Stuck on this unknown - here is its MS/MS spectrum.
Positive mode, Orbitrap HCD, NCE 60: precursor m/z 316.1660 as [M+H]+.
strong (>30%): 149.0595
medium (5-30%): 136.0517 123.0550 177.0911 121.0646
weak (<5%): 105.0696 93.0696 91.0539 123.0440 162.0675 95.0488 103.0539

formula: C17H21N3O3
smiles: CCC(NC(=O)c1cnn(C)c1C)c1ccc2c(c1)OCCO2
